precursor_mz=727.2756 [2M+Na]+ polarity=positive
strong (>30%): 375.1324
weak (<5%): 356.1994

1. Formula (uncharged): C20H20N2O4
2. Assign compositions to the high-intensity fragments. 375.1324 C20H20N2NaO4+
3. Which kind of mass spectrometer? Bruker timsTOF Pro 2
4. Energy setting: 20/40/60 eV combined
5. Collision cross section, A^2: 269.1
